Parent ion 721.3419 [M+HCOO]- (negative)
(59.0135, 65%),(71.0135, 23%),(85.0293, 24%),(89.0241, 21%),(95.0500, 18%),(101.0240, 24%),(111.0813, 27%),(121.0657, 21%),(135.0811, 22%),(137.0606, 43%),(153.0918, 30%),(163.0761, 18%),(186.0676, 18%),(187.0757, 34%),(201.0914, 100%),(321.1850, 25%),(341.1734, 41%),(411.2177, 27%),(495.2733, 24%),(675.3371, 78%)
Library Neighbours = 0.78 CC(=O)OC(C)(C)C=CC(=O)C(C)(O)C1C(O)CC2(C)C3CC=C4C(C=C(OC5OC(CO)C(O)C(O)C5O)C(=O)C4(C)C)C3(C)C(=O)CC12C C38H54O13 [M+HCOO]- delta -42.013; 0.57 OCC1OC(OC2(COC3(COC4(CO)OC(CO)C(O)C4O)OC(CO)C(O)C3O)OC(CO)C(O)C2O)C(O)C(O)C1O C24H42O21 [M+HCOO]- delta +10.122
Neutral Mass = 676.3459
Formula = C36H52O12
Precursor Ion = C37H53O14-
Fragments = 675.3371 C36H51O12-, 341.1734 C21H25O4-, 201.0914 C13H13O2-, 187.0757 C12H11O2-, 153.0918 C9H13O2-, 137.0606 C8H9O2-, 111.0813 C7H11O-, 59.0135 C2H3O2-
Diagnostic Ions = 59.0135 = acetate or sugar cross-ring ion
Class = Steroidal glycosides
Np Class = Terpenoids / Triterpenoids / Cucurbitane triterpenoids
Groups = ketone, alcohol, glycoside, steroid-type tetracycle
Smiles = CC(C)(O)C=CC(=O)C(C)(O)C1C(O)CC2(C)C3CC=C4C(C=C(OC5OC(CO)C(O)C(O)C5O)C(=O)C4(C)C)C3(C)C(=O)CC12C
Name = Cucurbitacine I glucoside
Reported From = Citrullus colocynthis, Bryonia cretica, Citrullus lanatus
Instrument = Orbitrap ID-X
Collision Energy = NCE 20/30/60 merged
